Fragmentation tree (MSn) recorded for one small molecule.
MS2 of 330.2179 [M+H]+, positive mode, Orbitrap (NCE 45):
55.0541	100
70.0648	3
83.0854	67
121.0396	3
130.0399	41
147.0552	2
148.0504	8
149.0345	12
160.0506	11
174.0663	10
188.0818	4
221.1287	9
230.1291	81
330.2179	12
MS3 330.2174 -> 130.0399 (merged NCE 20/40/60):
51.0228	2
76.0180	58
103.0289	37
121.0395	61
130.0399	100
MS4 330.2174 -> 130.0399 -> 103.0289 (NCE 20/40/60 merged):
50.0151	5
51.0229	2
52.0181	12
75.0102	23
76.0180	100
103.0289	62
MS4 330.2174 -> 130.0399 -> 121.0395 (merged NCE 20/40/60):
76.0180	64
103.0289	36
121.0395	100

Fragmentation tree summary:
C19H28N3O2+ -(C12H24O2)-> C7H4N3+ -(CHN)-> C6H3N2+
{"formula": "C19H27N3O2", "smiles": "CC(C)CC1COC(c2cccc(C3=NC(CC(C)C)CO3)n2)=N1"}
